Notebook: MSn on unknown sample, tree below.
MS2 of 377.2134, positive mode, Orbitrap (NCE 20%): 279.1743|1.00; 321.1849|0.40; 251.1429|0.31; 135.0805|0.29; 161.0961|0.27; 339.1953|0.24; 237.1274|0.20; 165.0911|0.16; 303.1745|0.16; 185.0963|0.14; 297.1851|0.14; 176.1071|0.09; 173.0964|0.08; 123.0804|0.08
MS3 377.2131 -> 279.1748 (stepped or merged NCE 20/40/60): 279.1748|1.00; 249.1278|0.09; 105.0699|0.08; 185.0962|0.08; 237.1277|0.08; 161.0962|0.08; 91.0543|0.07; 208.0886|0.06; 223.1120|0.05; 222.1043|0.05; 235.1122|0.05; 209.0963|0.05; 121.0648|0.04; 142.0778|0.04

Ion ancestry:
C22H30FO4+ -(C2H7FO3)-> C20H23O+
- Which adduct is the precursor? [M+H]+
- Molecular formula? C22H29FO4
- Compound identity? fluorometholone
- Can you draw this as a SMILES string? CC(=O)C1(O)CCC2C3CC(C)C4=CC(=O)C=CC4(C)C3(F)C(O)CC21C
